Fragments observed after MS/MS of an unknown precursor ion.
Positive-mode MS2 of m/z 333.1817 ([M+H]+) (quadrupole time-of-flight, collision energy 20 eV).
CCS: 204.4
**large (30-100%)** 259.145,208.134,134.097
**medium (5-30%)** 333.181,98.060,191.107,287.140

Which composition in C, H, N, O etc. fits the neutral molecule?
C18H24N2O4
Which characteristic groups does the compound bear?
ester; amide; lactam; benzene ring
Candidate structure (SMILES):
CCOC(=O)C(Cc1ccc(C)cc1)NC(=O)C1CCCC(=O)N1
What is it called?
ethyl 3-(4-methylphenyl)-2-{[(2R)-6-oxopiperidin-2-yl]formamido}propanoate
